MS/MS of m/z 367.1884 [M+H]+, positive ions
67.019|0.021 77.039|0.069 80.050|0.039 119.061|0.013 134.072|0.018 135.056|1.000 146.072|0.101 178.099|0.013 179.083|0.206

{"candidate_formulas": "C16H31O7P (+1.0 ppm), C19H22N6O2 (+1.9 ppm), C17H32FO3PS (+4.8 ppm), C10H25F3N6O5 (-7.5 ppm), C27H23F (+7.5 ppm); 60 CHNOPSFCl formulas within 10 ppm", "formula": "C19H22N6O2", "rdbe": "12", "smiles": "CC1Cc2c(C(=O)N3CCN(c4cc(C#N)ccn4)CC3)n[nH]c2C(C)O1", "instrument": "Bruker timsTOF Pro 2", "collision_energy": "60 eV", "ccs": "191.8"}
